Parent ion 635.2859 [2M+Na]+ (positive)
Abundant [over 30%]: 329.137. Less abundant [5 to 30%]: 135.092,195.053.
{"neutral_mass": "306.1481", "formula": "C18H18N4O", "precursor_ion": "C36H36N8NaO2+", "rdbe": "12", "smiles": "Cn1ncc2c1CCCC2NC(=O)c1ccc2ccccc2n1", "instrument": "Bruker timsTOF Pro 2", "collision_energy": "20/40/60 eV combined", "ccs": "256.3"}
